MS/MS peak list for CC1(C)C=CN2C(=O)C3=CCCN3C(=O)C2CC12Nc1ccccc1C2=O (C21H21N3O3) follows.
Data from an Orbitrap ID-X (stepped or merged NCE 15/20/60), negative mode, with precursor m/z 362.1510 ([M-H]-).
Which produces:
41.998: 16
61.988: 2
144.045: 7
163.051: 100
198.092: 24
217.098: 3
362.150: 15
